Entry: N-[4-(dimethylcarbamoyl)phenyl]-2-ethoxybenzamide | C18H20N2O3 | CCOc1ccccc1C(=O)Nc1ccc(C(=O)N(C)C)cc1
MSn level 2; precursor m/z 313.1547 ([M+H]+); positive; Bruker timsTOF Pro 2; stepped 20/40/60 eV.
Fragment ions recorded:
(72.0443,161) = C3H6NO+
(93.0336,163) = C6H5O+
(121.0287,710) = C7H5O2+
(121.0652,637) = C8H9O+
(131.0495,212) = C9H7O+
(149.0604,999) = C9H9O2+
(268.0974,250) = C16H14NO3+
(313.1551,782) = C18H21N2O3+
